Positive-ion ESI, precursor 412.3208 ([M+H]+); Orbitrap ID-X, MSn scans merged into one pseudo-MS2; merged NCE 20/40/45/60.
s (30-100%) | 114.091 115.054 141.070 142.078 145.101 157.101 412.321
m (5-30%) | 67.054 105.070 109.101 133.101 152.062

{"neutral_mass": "411.3137", "precursor_ion": "C27H42NO2+", "fragments": "145.101 C11H13+, 142.078 C11H10+, 141.070 C11H9+, 115.054 C9H7+, 114.091 C6H12NO+", "formula": "C27H41NO2", "rdbe": "8", "class": "Lipids and lipid-like molecules > Steroids and steroid derivatives", "groups": "alcohol, secondary amine, piperidine", "name": "Cyclopamine", "smiles": "CC1=C2CC3C(CC=C4CC(O)CCC43C)C2CCC12OC1CC(C)CNC1C2C"}
